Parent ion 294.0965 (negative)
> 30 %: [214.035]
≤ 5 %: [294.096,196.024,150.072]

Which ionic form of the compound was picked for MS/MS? [M-H]-
Composition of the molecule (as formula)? C15H18FNO2S
Deduce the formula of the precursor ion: C15H17FNO2S-
Q: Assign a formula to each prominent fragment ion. 214.035 C9H9FNO2S-
Resolved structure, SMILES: C=CCC1(S(=O)(=O)NC2CCc3cc(F)ccc32)CC1
Can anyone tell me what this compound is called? N-(5-fluoro-2,3-dihydro-1H-inden-1-yl)-1-(prop-2-en-1-yl)cyclopropane-1-sulfonamide
Instrument: Bruker timsTOF Pro 2
Which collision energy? 20 eV
Collision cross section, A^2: 165.8
